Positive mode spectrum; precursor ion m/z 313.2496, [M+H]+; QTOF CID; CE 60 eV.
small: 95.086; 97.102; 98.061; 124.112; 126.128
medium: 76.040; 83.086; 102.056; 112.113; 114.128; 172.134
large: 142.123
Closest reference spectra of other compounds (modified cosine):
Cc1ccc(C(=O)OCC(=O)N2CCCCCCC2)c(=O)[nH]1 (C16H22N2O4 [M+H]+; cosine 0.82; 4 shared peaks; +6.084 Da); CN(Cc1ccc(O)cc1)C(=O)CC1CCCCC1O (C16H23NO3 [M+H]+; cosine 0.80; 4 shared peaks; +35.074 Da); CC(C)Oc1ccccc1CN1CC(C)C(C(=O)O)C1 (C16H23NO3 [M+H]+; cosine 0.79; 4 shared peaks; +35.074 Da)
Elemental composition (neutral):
C17H32N2O3
Peak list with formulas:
172.134 C9H18NO2+, 142.123 C8H16NO+, 114.128 C7H16N+, 112.113 C7H14N+, 83.086 C6H11+
Deduced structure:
CC(C)CC(CN)CC(=O)OCC(=O)N1C(C)CCCC1C
